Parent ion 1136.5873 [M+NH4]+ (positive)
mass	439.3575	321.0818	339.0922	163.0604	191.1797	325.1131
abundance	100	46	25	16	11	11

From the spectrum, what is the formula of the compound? C54H86O24. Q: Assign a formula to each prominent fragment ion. 163.0604 C6H11O5+. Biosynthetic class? Terpenoids > Triterpenoids. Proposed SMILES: CC1(C)CCC2(C(=O)OC3OC(CO)C(O)C(O)C3O)CCC3(C)C(=CCC4C5(C)CCC(OC6OC(C(=O)O)C(OC7OC(CO)C(O)C(O)C7O)C(O)C6OC6OC(CO)C(O)C(O)C6O)C(C)(C)C5CCC43C)C2C1. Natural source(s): Polyscias fruticosa. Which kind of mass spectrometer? Orbitrap ID-X. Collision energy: NCE 15.
